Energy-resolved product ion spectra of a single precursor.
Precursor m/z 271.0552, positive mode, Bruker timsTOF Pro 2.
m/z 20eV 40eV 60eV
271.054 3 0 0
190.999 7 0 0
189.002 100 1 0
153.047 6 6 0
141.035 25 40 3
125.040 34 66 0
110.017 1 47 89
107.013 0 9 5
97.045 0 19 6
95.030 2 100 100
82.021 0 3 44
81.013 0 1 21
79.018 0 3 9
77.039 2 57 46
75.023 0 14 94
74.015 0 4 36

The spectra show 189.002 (C7H6FO3S+) as the strongest signal at low energy, with 95.030 (C6H4F+) taking its place at high energy.
adduct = [M+H]+
formula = C11H11FN2O3S
smiles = COc1cc(S(=O)(=O)n2ccc(C)n2)ccc1F
